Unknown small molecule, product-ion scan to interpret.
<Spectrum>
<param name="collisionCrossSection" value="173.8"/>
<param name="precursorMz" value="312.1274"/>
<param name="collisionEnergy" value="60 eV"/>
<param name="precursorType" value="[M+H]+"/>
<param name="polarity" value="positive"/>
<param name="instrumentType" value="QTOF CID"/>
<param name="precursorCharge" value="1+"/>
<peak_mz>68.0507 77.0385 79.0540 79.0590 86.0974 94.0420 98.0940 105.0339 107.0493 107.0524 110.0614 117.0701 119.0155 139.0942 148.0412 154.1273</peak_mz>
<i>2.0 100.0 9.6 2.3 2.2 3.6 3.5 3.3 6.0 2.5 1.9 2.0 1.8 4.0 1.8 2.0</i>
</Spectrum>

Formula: C15H21NO4S
Smiles: CCCN(C(=O)COc1ccccc1)C1CCS(=O)(=O)C1
